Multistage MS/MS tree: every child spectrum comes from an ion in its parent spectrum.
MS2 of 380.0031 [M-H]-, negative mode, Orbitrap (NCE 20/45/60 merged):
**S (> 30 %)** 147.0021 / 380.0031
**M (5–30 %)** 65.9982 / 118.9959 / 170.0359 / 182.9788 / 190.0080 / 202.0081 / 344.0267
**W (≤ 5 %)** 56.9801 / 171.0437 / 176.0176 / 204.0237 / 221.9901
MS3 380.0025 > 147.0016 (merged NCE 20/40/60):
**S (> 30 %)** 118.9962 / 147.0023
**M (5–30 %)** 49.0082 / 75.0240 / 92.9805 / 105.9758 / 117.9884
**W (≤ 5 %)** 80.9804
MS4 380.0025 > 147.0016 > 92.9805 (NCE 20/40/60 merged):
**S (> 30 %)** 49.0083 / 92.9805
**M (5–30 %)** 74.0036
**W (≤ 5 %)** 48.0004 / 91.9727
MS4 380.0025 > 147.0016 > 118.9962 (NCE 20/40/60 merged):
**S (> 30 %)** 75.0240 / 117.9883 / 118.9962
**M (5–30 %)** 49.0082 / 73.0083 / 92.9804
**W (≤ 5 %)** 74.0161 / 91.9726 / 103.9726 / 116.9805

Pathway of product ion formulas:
C16H12Cl2N3O2S- -(C9H9Cl2NO2)-> C7H3N2S- -(C2H2N2)-> C5HS-
C16H12Cl2N3O2S- -(C9H9Cl2NO2)-> C7H3N2S- -(N2)-> C7H3S-
1. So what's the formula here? C16H13Cl2N3O2S
2. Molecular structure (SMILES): c1(C(=O)NCC(O)c2cccc(Cl)c2)cn[nH]c1-c1ccc(Cl)s1
